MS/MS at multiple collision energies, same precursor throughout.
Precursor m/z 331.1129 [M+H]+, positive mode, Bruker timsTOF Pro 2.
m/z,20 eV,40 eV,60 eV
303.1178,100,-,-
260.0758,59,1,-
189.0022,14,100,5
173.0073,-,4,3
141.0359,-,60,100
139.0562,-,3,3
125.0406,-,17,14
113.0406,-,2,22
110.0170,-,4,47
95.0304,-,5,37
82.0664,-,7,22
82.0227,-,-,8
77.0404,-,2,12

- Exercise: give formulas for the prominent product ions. 303.1178 C13H20FN2O3S+, 260.0758 C11H15FNO3S+, 189.0022 C7H6FO3S+, 125.0406 C7H6FO+, 113.0406 C6H6FO+, 110.0170 C6H3FO+, 95.0304 C6H4F+, 82.0664 C5H8N+
- State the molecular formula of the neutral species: C14H19FN2O4S
- Connectivity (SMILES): CCC1C(=O)NCCCN1S(=O)(=O)c1ccc(OC)cc1F
